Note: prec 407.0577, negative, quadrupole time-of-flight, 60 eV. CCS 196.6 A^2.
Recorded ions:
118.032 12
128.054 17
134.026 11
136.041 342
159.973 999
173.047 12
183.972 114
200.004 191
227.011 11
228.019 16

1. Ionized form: [M-H]-
2. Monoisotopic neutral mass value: 408.0644
3. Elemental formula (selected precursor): C19H17Cl2N2O4-
4. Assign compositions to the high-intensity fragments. 200.004 C9H8Cl2N-, 159.973 C6H4Cl2N-, 136.041 C7H6NO2-
5. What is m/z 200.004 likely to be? C9H8Cl2N-
6. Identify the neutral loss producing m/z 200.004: C10H9NO4
7. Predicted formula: C19H18Cl2N2O4
8. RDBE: 11
9. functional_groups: amide, lactam, phenol, methoxy, benzene ring, aryl chloride
10. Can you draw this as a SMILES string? COc1cc(CNC(=O)C2CCN(c3ccc(Cl)c(Cl)c3)C2=O)ccc1O
